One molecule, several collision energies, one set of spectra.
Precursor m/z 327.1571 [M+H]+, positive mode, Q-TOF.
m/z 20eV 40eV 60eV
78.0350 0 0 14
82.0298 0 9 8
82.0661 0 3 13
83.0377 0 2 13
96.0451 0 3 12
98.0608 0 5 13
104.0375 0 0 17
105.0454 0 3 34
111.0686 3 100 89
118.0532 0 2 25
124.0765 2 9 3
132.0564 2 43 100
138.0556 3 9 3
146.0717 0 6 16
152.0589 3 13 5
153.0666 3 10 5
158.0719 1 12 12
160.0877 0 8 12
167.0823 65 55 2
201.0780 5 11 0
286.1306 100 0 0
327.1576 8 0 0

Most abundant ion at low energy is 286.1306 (C14H16N5O2+); at high energy it is 132.0564 (C7H6N3+).
1. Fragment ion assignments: 286.1306 C14H16N5O2+; 201.0780 C10H9N4O+; 167.0823 C8H11N2O2+; 160.0877 C9H10N3+; 158.0719 C9H8N3+; 153.0666 C7H9N2O2+; 146.0717 C8H8N3+; 132.0564 C7H6N3+
2. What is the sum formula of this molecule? C16H18N6O2
3. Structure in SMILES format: Cc1noc(C2COCCN2C2CN(c3ccncc3C#N)C2)n1
4. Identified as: 4-{3-[3-(3-methyl-1,2,4-oxadiazol-5-yl)morpholin-4-yl]azetidin-1-yl}pyridine-3-carbonitrile
